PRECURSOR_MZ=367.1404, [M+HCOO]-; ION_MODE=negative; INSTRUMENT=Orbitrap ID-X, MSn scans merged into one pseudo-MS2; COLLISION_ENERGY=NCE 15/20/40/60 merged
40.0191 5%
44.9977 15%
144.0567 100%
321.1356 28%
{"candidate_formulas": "C18H26OS2 (-1.0 ppm), C10H19F5N4O2 (-1.9 ppm), C18H18N4O2 (-2.4 ppm), C15H27FO2S2 (-4.5 ppm); 20 CHNOPSFCl formulas within 5 ppm", "formula": "C18H18N4O2", "groups": "amide, methoxy, benzene ring, pyridine, imidazole", "smiles": "COc1ccc(C(=O)NCCn2ccnc2-c2cccnc2)cc1"}
